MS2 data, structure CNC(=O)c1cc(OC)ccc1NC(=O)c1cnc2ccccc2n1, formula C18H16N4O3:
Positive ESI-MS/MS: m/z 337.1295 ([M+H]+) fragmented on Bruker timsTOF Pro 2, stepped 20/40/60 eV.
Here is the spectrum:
      M/Z  Relative     label
=============================
  306.087       100 C17H12N3O3+
  129.045        71   C8H5N2+
  102.034        13    C7H4N+
  120.044        12   C7H6NO+
  176.039         4
   75.023         4     C6H3+
  263.069         3
  176.033         3
  291.068         2 C16H9N3O3+
Collision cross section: 180.3
